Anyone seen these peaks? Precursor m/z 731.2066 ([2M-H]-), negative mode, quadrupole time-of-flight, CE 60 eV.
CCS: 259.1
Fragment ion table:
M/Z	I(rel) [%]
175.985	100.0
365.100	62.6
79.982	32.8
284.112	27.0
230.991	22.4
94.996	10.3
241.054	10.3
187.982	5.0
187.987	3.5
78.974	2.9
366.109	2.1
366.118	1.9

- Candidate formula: C17H22N2O3S2
- What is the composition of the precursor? C34H43N4O6S4-
- Which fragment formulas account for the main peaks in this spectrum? 284.112 C17H18NOS-, 175.985 C5H6NO2S2-, 94.996 C5H3S-, 79.982 H2NO2S-
- In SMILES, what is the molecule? CCCC(C(=O)NCCc1ccc(S(N)(=O)=O)s1)c1ccccc1
